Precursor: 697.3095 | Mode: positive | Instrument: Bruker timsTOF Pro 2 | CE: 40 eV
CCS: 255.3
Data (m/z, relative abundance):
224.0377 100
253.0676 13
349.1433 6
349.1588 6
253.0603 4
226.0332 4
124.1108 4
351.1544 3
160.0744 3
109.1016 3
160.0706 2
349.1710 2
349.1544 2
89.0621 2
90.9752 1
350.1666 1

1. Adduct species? [2M+H]+
2. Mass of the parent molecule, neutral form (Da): 348.1508
3. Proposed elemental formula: C18H24N2O3S
4. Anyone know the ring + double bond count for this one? 8
5. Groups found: amide; sulfonamide; benzene ring
6. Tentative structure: CC(=O)N1CCc2cc(S(=O)(=O)NCCC3=CCCCC3)ccc21
